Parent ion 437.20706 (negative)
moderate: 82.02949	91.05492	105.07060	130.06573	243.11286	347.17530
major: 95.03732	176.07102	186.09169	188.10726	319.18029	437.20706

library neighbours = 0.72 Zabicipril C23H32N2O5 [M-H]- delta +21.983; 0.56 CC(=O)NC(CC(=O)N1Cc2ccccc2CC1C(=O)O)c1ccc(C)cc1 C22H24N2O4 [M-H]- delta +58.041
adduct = [M-H]-
formula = C25H30N2O5
precursor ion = C25H29N2O5-
fragments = 188.10726 C12H14NO-, 176.07102 C10H10NO2-, 95.03732 C5H5NO-
class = Organic acids and derivatives > Carboxylic acids and derivatives > Amino acids, peptides, and analogues
name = quinapril
smiles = CCOC(=O)C(CCc1ccccc1)NC(C)C(=O)N1Cc2ccccc2CC1C(=O)O
instrument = Orbitrap ID-X, MSn scans merged into one pseudo-MS2
collision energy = NCE 20/30/40/60 merged
